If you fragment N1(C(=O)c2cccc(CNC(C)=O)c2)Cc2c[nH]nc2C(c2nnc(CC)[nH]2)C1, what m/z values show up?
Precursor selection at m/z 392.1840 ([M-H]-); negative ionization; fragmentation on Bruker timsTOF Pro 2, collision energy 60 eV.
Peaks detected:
91.029   13% C5H3N2- / 103.030   6% C6H3N2- / 104.037   6% C6H4N2- / 105.045   100% C6H5N2- / 106.041   6% C5H4N3- / 110.071   7% C5H8N3- / 119.049   6% C8H7O- / 135.067   36% C6H7N4- / 145.065   13% C10H9O- / 161.083   18% C8H9N4- / 188.094   75% C9H10N5- / 200.092   12% C10H10N5-
